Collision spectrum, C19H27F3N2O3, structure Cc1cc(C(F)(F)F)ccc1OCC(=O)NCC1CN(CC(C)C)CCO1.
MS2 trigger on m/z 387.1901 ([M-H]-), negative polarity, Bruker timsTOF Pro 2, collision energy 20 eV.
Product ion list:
175.0379 999
215.0356 40
329.1820 202
330.1903 63
369.1787 26
387.1914 620
CCS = 190.6
